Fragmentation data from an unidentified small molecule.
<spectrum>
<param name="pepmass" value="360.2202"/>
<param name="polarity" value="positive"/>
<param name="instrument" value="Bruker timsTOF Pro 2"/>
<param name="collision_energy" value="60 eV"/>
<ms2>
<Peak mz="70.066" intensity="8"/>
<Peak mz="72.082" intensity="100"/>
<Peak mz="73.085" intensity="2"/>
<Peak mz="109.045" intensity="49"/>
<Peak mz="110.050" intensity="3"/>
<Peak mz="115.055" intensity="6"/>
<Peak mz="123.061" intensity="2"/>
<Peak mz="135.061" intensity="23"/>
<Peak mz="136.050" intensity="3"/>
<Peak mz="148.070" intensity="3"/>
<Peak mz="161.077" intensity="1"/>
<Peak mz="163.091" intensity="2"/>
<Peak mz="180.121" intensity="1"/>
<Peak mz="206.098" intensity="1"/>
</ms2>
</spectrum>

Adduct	[M+H]+
Neutral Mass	359.2121
Precursor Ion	C19H27FN5O+
Fragments	136.050 C6H6N3O+; 135.061 C9H8F+; 109.045 C7H6F+; 72.082 C4H10N+; 70.066 C4H8N+
Diagnostic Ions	109.045 = fluorobenzyl, 70.066 = pyrrolinium (proline/pyrrolidine immonium)
Formula	C19H26FN5O
Rdbe	9
Groups	tertiary amine, urea, benzene ring, pyrrolidine, pyrazole, aryl fluoride
Smiles	c1(F)ccc(CC2CCCN2C(=O)Nc2ccn(CCN(C)C)n2)cc1
